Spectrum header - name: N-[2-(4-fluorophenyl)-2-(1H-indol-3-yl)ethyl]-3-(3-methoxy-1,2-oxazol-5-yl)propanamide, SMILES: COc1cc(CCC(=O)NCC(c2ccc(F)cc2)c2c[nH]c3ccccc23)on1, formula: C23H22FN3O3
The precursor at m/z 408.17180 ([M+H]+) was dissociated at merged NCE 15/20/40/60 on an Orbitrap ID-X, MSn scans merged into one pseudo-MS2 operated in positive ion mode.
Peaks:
291.11363 <100> <C15H16FN2O3+>
138.07119 <91> <C8H9FN+>
238.10234 <74> <C16H13FN+>
121.04470 <72> <C8H6F+>
118.06498 <33> <C8H8N+>
126.05477 <29> <C6H8NO2+>
75.02284 <23> <C6H3+>
129.04466 <19>
91.05413 <15> <C7H7+>
154.04971 <9> <C7H8NO3+>
83.03640 <8> <C4H5NO+>
142.06507 <7> <C10H8N+>
